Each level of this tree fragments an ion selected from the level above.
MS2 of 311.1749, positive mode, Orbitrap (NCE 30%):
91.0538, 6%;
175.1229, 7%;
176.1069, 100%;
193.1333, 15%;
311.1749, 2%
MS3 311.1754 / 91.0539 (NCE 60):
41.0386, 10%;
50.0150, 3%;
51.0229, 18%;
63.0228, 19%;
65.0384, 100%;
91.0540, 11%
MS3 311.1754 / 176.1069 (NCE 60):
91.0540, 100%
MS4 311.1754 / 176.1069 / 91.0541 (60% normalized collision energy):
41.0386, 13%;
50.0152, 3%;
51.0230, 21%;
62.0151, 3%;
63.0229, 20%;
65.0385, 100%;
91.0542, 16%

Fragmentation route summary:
C19H23N2O2+, minus C12H16N2O2 gives C7H7+
C19H23N2O2+, minus C8H9NO gives C11H14NO+, minus C4H7NO gives C7H7+
Ion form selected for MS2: [M+H]+
Give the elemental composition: C19H22N2O2
Is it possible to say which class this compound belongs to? Benzene and substituted derivatives
Predicted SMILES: O=C(Cc1ccccc1)NCCCNC(=O)Cc1ccccc1
What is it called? N,N'-propane-1,3-diylbis(2-phenylacetamide)
